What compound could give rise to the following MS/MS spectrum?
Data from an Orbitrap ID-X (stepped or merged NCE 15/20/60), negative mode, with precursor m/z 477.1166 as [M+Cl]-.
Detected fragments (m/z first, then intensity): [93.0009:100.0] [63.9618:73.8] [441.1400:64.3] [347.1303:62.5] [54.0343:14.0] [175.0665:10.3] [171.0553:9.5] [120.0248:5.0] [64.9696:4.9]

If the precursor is [M+Cl]-, then M = 477.1166 - 34.9694 = 442.1472 Da.
Considering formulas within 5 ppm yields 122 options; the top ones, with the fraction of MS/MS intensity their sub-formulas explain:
C12H21F3N10O3S +0.2 ppm, 100%
C14H24F6N4O3S -0.3 ppm, 100%
C15H31N4O5PS2 -0.3 ppm, 100%
C22H23FN4O3S -0.7 ppm, 100%
C16H31ClN4O4S2 -0.7 ppm, 100%
C12H21F3N10O3S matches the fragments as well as C22H23FN4O3S; still, the formula is C22H23FN4O3S (-0.7 ppm, RDBE 13).
Explained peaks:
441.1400 C22H22FN4O3S-, loss of hydrogen chloride (ClH)
347.1303 C20H16FN4O-, loss of C2H7ClO2S
93.0009 C2H5O2S-, loss of C20H18ClFN4O
64.9696 HO2S-, loss of C22H22ClFN4O
63.9618 O2S-, loss of C22H23ClFN4O
54.0343 C3H4N-, loss of C19H19ClFN3O3S
Putative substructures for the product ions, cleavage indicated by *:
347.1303 *N1CCCc2cc(NC(=O)c3cc(-c4ccc(F)cc4)nn3C)ccc21
93.0009 *S(=O)(=O)CC
Compound: c1cc(F)ccc1-c1cc(C(=O)Nc2ccc3c(c2)CCCN3S(=O)(=O)CC)n(C)n1; Formula: C22H23FN4O3S
